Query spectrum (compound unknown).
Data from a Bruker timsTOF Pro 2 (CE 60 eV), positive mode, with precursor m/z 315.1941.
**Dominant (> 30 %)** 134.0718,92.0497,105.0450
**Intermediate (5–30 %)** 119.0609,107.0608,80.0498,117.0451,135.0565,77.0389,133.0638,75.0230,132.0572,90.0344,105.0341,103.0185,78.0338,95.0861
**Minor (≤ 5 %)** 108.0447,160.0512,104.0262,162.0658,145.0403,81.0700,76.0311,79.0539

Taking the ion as [M+H]+, the neutral mass is 315.1941 - 1.0073 = 314.1868 Da.
Candidates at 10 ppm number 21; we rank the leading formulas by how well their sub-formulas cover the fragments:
C16H22N6O +4.2 ppm, 97%
C14H27N4O2P -1.1 ppm, 92%
C13H23FN6O2 +0.5 ppm, 89%
C13H26N6OS -6.5 ppm, 89%
C15H27ClN4O -1.6 ppm, 42%
On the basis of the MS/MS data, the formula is C16H22N6O (+4.2 ppm; 9 rings and double bonds).
Can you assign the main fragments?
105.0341 C7H5O+, loss of C9H18N6; benzoyl
103.0185 C7H3O+, loss of C9H20N6
92.0497 C6H6N+, loss of C10H17N5O
90.0344 C6H4N+, loss of C10H19N5O
80.0498 C5H6N+, loss of C11H17N5O
77.0389 C6H5+, loss of C10H18N6O; phenyl
75.0230 C6H3+, loss of C10H20N6O
Product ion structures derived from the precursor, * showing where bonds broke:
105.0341 *C(=O)c1cccc(*)c1
103.0185 *C(=O)c1cccc(*)c1
77.0389 *c1cccc(*)c1
75.0230 *c1cccc(*)c1
The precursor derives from 3-(5-amino-1H-1,2,3,4-tetrazol-1-yl)-N-(3,5-dimethylcyclohexyl)benzamide (C16H22N6O), SMILES CC1CC(C)CC(NC(=O)c2cccc(-n3nnnc3N)c2)C1.
